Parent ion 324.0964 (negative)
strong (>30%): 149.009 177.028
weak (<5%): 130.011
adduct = [M-H]-
neutral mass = 325.1038
candidate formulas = C15H14F3N3O2 (-0.4 ppm), C12H18ClF6N (+1.5 ppm), C8H11F4N9O (+4.3 ppm), C17H21ClFNS (-9.4 ppm); 58 CHNOPSFCl formulas within 10 ppm
formula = C15H14F3N3O2
precursor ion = C15H13F3N3O2-
fragments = 177.028 C6H4F3N2O-
name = N-(2-ethylphenyl)-2-[6-oxo-3-(trifluoromethyl)-1,6-dihydropyridazin-1-yl]acetamide
smiles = CCc1ccccc1NC(=O)Cn1nc(C(F)(F)F)ccc1=O
instrument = Bruker timsTOF Pro 2
collision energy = 20 eV
ccs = 168.4
